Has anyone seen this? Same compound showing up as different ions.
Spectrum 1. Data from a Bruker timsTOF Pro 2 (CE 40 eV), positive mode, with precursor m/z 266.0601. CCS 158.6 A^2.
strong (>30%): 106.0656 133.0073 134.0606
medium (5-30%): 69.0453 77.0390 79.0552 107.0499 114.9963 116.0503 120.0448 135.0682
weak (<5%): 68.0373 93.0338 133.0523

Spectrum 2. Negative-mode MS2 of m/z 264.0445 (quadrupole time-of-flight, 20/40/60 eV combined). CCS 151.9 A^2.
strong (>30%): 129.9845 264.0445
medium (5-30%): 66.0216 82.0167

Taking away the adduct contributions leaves 265.0528 from 266.0601 as [M+H]+, 265.0518 from 264.0445 as [M-H]-.
Q: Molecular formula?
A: C11H11N3O3S
Q: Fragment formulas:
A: from the [M-H]- precursor, 129.9845 C3H2N2O2S-
Q: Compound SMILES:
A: O=S(=O)(c1cn[nH]c1)N1CCOc2ccccc21
